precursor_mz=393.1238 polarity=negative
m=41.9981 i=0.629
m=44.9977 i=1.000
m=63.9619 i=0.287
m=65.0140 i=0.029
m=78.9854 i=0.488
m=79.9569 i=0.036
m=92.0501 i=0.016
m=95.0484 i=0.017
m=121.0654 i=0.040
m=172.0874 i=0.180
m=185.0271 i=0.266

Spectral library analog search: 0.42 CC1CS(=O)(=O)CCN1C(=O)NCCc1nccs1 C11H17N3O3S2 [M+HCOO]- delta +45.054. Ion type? [M+HCOO]-. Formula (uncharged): C16H20N4O3S. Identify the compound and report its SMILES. Cc1cc(NC(=O)NC2(C)CCS(=O)(=O)C2)nn1-c1ccccc1. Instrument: Orbitrap ID-X. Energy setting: NCE 60%.
